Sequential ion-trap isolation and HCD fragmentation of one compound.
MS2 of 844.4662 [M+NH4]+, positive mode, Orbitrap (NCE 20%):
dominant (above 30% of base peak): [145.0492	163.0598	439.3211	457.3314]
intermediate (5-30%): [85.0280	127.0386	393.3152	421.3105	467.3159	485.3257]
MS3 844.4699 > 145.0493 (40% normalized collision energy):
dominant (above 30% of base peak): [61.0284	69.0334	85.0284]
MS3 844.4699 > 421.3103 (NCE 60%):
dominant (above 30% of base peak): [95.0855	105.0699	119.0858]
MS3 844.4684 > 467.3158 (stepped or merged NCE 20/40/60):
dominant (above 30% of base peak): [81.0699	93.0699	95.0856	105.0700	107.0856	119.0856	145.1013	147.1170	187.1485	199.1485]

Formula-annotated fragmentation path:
C42H70NO16+ -(C36H61NO12)-> C6H9O4+
C42H70NO16+ -(C13H29NO14)-> C29H41O2+
C42H70NO16+ -(C12H27NO12)-> C30H43O4+
formula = C42H66O16
class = Lipids and lipid-like molecules > Prenol lipids > Terpene glycosides
smiles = CC1CCC2(C(=O)OC3OC(COC4OC(CO)C(O)C(O)C4O)C(O)C(O)C3O)CCC3(C)C(=CCC4C5(C)CCC(O)C(C)(C(=O)O)C5CCC43C)C2C1(C)O
